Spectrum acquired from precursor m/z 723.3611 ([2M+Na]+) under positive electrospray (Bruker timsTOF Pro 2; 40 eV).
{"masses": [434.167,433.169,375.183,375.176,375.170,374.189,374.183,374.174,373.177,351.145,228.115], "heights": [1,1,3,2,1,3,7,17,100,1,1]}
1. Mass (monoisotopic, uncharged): 350.1855
2. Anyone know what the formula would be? C19H22N6O
3. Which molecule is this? 1-(2-methylphenyl)-4-[3-(propan-2-yl)-5H,6H,7H,8H-[1,2,4]triazolo[4,3-a]pyrazine-7-carbonyl]-1H-pyrazole
4. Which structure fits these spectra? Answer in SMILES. Cc1ccccc1-n1cc(C(=O)N2CCn3c(nnc3C(C)C)C2)cn1
